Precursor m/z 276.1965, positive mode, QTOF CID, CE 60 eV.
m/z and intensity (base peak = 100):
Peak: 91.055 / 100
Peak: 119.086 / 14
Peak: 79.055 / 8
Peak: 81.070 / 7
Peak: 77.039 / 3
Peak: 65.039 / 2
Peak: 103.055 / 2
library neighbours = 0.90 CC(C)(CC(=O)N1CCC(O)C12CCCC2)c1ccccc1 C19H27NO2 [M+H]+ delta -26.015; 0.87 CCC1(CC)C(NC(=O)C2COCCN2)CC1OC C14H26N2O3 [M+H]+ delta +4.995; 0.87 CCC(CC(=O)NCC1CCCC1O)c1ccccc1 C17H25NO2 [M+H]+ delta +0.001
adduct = [M+H]+
neutral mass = 275.1885
formula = C17H25NO2
rdbe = 6
name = N-{[(1R,2S)-2-hydroxycyclopentyl]methyl}-3-methyl-3-phenylbutanamide
smiles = CC(C)(CC(=O)NCC1CCCC1O)c1ccccc1
